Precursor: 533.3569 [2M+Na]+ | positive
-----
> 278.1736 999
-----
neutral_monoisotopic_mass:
255.1834
Elemental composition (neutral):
C14H25NO3
Parent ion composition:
C28H50N2NaO6+
Main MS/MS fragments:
278.1736 C14H25NNaO3+
Instrument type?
Bruker timsTOF Pro 2
Collision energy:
stepped 20/40/60 eV
CCS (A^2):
235.7
